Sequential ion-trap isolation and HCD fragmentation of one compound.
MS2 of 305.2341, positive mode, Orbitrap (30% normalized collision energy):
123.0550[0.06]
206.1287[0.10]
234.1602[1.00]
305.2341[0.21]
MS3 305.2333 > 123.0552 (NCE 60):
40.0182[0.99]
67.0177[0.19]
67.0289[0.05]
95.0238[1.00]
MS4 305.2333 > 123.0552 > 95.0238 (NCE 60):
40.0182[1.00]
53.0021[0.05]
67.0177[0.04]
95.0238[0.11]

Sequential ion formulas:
C17H29N4O+ -(C11H22N2)-> C6H7N2O+ -(C2H4)-> C4H3N2O+
Adduct	[M+H]+
Formula	C17H28N4O
Smiles	CCn1nccc1C(=O)N1CCCCC1CCN1CCCC1
Name	1-(1-ETHYL-1H-PYRAZOLE-5-CARBONYL)-2-[2-(PYRROLIDIN-1-YL)ETHYL]PIPERIDINE
